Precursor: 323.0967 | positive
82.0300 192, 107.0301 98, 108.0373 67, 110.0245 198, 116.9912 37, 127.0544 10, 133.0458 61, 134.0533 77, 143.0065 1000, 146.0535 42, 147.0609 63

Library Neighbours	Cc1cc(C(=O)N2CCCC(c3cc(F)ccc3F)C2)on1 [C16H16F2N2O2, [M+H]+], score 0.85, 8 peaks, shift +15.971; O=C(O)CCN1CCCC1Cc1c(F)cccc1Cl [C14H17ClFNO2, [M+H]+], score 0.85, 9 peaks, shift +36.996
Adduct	[M+H]+
Candidate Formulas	C17H20ClO2P (+1.5 ppm), C16H16ClFN2O2 (+3.1 ppm), C11H21F3O3S2 (+3.1 ppm); 72 CHNOPSFCl formulas within 10 ppm
Formula	C16H16ClFN2O2
Fragments	143.0065 C7H5ClF+; 110.0245 C5H4NO2+; 107.0301 C7H4F+
Groups	amide, benzene ring, pyrrolidine, aryl fluoride, aryl chloride
Smiles	Cc1cc(C(=O)N2CCCC2Cc2c(F)cccc2Cl)on1
Name	5-{2-[(2-chloro-6-fluorophenyl)methyl]pyrrolidine-1-carbonyl}-3-methyl-1,2-oxazole
Instrument	Bruker timsTOF Pro 2
Collision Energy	60 eV
Ccs	162.9
